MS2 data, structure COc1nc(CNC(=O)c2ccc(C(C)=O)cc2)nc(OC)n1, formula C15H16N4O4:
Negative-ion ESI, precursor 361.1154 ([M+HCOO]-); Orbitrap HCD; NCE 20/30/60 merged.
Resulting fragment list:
315.1087:1.00 / 153.0408:0.24 / 44.9976:0.62
